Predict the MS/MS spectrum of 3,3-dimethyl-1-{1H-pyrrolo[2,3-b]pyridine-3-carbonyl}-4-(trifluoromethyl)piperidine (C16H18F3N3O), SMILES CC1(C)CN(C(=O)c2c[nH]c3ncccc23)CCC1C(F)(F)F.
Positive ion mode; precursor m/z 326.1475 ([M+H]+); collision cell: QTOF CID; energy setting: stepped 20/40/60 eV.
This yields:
Big peaks (30-100%)	119.061 [C7H7N2+]; 147.056 [C8H7N2O+]; 326.148 [C16H19F3N3O+]
Mid-size peaks (5-30%)	117.046; 145.040 [C8H5N2O+]; 152.069 [C6H9F3N+]; 180.100 [C8H13F3N+]
CCS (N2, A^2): 176.5
